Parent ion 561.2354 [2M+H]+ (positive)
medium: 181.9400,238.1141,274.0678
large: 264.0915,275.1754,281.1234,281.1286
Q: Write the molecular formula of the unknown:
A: C13H14F2N4O
Q: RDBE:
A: 8
Q: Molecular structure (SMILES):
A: N#Cc1cc(F)c(N2CCCN(C(N)=O)CC2)c(F)c1
Q: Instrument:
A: Bruker timsTOF Pro 2
Q: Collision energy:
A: 40 eV
Q: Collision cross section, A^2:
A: 221.0
